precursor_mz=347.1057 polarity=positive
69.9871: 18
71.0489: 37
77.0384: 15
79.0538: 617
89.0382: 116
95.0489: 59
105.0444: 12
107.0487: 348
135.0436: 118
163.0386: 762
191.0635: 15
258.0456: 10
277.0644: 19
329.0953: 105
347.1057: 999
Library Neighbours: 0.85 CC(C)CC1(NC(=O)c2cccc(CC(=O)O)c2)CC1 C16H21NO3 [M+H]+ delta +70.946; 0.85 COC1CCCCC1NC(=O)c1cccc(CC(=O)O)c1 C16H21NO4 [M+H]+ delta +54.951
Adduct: [M+H]+
Candidate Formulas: C10H13ClF2N10 (+0.9 ppm), C17H18N2O4S (-0.9 ppm), C19H19ClO4 (+3.6 ppm); 49 CHNOPSFCl formulas within 5 ppm
Formula: C17H18N2O4S
Fragments: 329.0953 C17H17N2O3S+; 163.0386 C9H7O3+; 135.0436 C8H7O2+; 107.0487 C7H7O+; 89.0382 C7H5+; 79.0538 C6H7+; 71.0489 C4H7O+
Neutral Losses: H2O (water) to 329.0953
Smiles: O=C(O)Cc1cccc(C(=O)Nc2ncc(CC3CCCO3)s2)c1
Instrument: Orbitrap ID-X, MSn scans merged into one pseudo-MS2
Collision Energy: merged NCE 15/20/40/60
